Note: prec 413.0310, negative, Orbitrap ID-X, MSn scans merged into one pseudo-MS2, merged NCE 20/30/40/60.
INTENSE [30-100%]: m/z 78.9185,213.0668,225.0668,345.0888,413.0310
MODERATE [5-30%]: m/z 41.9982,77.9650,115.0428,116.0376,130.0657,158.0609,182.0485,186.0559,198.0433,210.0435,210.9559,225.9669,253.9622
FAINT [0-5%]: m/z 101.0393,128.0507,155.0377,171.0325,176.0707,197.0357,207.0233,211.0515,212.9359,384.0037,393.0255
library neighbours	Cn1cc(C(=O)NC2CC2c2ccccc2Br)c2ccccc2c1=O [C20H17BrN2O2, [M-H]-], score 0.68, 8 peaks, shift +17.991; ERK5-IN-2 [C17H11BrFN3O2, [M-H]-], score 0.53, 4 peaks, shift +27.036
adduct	[M-H]-
formula	C20H16BrFN2O2
rdbe	13
smiles	Cn1cc(C(=O)NC2CC2c2ccc(Br)c(F)c2)c2ccccc2c1=O
